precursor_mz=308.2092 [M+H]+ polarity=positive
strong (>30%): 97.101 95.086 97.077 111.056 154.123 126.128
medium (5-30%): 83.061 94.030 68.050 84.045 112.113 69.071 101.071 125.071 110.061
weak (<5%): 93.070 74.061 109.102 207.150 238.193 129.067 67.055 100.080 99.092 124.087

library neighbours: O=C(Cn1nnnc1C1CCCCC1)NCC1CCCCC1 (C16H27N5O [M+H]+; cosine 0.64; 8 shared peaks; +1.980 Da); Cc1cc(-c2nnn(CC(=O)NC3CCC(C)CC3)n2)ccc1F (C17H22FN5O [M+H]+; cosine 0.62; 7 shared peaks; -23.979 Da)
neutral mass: 307.2008
candidate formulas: C13H30N3O3P (-1.8 ppm), C15H25N5O2 (+3.6 ppm), C10H26ClN9 (+6.4 ppm), C14H29NO6 (+7.9 ppm); 10 CHNOPSFCl formulas within 10 ppm
formula: C15H25N5O2
fragments: 154.123 C9H16NO+; 97.101 C7H13+; 95.086 C7H11+
smiles: CC(=O)N(C)Cc1cn(CC(=O)NC2CCC(C)CC2)nn1
instrument: Bruker timsTOF Pro 2
collision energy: 40 eV
